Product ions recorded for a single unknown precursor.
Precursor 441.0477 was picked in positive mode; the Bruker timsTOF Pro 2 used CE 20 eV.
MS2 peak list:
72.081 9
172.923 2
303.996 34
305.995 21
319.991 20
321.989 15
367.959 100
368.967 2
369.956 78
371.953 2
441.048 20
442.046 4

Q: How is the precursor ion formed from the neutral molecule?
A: [M+H]+
Q: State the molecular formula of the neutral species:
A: C18H21BrN2O4S
Q: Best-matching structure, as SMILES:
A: CCN(CC)S(=O)(=O)c1ccc2c(c1)CCCN2C(=O)c1ccc(Br)o1
Q: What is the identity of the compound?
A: 1-(5-bromofuran-2-carbonyl)-N,N-diethyl-1,2,3,4-tetrahydroquinoline-6-sulfonamide
